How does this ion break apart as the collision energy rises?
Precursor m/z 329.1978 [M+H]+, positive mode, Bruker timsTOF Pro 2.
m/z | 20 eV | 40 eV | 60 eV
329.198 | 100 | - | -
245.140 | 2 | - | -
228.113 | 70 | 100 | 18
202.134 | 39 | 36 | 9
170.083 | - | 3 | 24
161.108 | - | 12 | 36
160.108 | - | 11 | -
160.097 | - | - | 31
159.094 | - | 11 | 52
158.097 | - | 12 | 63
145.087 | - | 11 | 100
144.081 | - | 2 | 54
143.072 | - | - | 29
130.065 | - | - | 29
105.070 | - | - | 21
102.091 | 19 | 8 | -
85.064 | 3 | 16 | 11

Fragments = 228.113 C13H14N3O+, 202.134 C12H16N3+, 170.083 C11H10N2+, 105.070 C8H9+, 102.091 C5H12NO+, 85.064 C5H9O+
Formula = C18H24N4O2
Smiles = Cc1cc(C)cc(-n2nc(NC(=O)NCC3CCCO3)cc2C)c1
Name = 3-[1-(3,5-dimethylphenyl)-5-methyl-1H-pyrazol-3-yl]-1-[(oxolan-2-yl)methyl]urea
